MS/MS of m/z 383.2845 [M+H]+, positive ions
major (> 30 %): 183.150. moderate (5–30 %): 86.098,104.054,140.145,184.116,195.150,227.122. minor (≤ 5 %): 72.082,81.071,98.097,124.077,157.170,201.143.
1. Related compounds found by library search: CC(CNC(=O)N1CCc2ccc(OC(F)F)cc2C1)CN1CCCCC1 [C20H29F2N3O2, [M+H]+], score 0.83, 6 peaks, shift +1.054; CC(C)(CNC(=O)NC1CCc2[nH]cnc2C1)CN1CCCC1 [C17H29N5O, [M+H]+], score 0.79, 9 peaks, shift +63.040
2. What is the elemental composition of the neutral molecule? C20H38N4OS
3. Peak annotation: 227.122 C11H19N2OS+, 184.116 C10H18NS+, 183.150 C10H19N2O+, 104.054 C4H10NS+, 86.098 C5H12N+
4. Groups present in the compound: tertiary amine, urea, thioether, piperidine
5. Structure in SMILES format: CC(C)(CNC(=O)NCC1(N2CCSCC2)CCCC1)N1CCCCC1
6. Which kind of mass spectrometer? Bruker timsTOF Pro 2
7. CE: 40 eV
8. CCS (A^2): 195.1
